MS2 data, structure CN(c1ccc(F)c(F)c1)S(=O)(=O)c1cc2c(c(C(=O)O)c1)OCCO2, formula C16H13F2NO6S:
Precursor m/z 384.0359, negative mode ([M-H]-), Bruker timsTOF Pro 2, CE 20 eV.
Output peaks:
m/e | relative abundance | Ion
142.0478 | 28 | C7H6F2N-
197.9986 | 6 | 
199.0077 | 2 | 
206.0087 | 100 | 
340.0464 | 74 | C15H12F2NO4S-
